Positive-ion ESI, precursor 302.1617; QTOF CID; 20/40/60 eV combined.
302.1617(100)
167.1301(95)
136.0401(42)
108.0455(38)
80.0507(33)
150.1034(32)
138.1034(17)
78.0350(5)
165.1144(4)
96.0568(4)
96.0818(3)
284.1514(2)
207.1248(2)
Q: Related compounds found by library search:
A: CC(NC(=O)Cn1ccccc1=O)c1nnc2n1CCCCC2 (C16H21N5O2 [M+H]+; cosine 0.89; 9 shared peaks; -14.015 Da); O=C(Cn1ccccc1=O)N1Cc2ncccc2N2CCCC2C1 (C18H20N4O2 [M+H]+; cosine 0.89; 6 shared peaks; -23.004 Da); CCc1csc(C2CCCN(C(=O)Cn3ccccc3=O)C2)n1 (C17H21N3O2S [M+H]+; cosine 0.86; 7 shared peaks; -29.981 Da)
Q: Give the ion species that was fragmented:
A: [M+H]+
Q: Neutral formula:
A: C15H19N5O2
Q: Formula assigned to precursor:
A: C15H20N5O2+
Q: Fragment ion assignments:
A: 167.1301 C8H15N4+; 136.0401 C7H6NO2+; 108.0455 C6H6NO+
Q: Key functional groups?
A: amide, pyridine
Q: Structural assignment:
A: c12nnc(CNC(=O)Cn3ccccc3=O)n1CCCCC2
